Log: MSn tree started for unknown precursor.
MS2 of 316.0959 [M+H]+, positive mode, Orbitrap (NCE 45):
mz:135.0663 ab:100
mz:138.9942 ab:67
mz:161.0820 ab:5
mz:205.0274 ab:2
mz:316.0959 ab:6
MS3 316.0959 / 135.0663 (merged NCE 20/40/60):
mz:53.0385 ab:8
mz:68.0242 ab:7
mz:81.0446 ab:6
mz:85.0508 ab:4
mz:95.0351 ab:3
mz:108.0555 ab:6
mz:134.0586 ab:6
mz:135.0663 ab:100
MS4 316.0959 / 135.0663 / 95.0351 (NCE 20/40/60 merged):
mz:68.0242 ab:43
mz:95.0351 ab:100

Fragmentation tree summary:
C15H15ClN5O+, minus C9H8ClNO gives C6H7N4+, minus C3H4 gives C3H3N4+
1. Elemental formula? C15H14ClN5O
2. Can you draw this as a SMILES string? O=C(NCCCc1cnc2ncnn2c1)c1cccc(Cl)c1
